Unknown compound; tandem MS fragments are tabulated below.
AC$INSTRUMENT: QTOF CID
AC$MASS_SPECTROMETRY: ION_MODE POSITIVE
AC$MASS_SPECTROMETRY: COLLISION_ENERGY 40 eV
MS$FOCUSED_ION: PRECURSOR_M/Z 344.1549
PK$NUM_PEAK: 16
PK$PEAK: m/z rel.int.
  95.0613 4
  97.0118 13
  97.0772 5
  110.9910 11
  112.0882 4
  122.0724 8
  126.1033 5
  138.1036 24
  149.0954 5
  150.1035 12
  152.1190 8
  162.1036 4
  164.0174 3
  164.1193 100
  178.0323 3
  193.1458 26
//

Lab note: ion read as [M+H]+, so M = 344.1549 - 1.0073 = 343.1476 Da.
Accurate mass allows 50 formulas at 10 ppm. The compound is C17H21N5OS (+2.7 ppm, 10 rings plus double bonds).
Product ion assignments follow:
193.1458 C10H17N4+, loss of C7H5NOS
164.1193 C9H14N3+, loss of C8H8N2OS
152.1190 C8H14N3+, loss of C9H8N2OS
150.1035 C8H12N3+, loss of C9H10N2OS
138.1036 C7H12N3+, loss of C10H10N2OS
126.1033 C6H12N3+, loss of C11H10N2OS
122.0724 C6H8N3+, loss of C11H14N2OS
112.0882 C5H10N3+, loss of C12H12N2OS
97.0772 C5H9N2+, loss of C12H13N3OS
Answer: C17H21N5OS, CC(C)c1nc2n(n1)CC(NCc1cc(-c3cccs3)on1)CC2
